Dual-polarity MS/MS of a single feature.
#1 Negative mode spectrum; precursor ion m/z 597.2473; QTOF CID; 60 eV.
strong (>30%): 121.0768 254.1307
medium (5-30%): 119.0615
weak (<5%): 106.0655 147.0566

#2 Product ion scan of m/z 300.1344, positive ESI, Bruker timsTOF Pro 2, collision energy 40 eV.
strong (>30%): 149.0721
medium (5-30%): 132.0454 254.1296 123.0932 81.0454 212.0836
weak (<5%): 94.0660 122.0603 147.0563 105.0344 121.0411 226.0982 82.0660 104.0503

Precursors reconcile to 299.1273 from 597.2473 as [2M-H]-, 299.1271 from 300.1344 as [M+H]+.
1. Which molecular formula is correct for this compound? C16H17N3O3
2. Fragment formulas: from the [M+H]+ precursor, 254.1296 C15H16N3O+, 149.0721 C8H9N2O+, 132.0454 C8H6NO+, 123.0932 C7H11N2+, 81.0454 C4H5N2+
3. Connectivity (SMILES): O=C(O)Cc1cccc(NC(=O)c2cnn3c2CCCC3)c1
